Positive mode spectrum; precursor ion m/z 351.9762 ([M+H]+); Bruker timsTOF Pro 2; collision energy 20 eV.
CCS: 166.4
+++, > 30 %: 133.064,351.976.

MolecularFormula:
C13H10BrN3O2S
Rings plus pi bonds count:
10
What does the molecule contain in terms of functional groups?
sulfonamide, benzene ring, imidazole, aryl bromide
Predicted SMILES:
O=S(=O)(Nc1nc2ccccc2[nH]1)c1cccc(Br)c1
Name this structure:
N-(1H-1,3-benzodiazol-2-yl)-3-bromobenzene-1-sulfonamide
